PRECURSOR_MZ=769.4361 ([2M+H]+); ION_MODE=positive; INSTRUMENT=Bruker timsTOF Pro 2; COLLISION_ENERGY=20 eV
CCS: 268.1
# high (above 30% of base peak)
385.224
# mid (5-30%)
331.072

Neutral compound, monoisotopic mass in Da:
384.2161
Neutral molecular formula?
C21H28N4O3
